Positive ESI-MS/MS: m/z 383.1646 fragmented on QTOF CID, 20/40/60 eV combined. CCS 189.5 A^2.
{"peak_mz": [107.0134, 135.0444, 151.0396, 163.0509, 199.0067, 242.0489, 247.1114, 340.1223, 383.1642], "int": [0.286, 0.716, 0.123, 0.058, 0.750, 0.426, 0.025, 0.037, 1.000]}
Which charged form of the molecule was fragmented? [M+H]+. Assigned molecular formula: C18H26N2O5S. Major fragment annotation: 340.1223 C16H22NO5S+; 242.0489 C10H12NO4S+; 199.0067 C8H7O4S+; 135.0444 C8H7O2+; 107.0134 C6H3O2+. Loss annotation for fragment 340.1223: C2H5N. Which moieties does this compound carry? amide; sulfonamide; benzene ring; piperidine. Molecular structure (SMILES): CCC1CCCCN1C(=O)CN(C)S(=O)(=O)c1ccc2c(c1)OCCO2.
